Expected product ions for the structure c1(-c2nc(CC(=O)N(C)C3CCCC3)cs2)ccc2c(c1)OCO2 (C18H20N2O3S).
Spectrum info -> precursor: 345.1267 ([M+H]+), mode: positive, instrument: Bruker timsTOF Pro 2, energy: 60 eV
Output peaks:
{246.022   4 C12H8NO3S+ | 220.027   4 | 218.027   48 C11H8NO2S+ | 188.017   10 C10H6NOS+ | 174.055   3 | 161.006   5 | 160.021   6 C9H6NS+ | 148.040   100 | 133.011   7 | 100.112   4 C6H14N+ | 72.990   3 | 70.995   47 | 69.070   4 C5H9+}
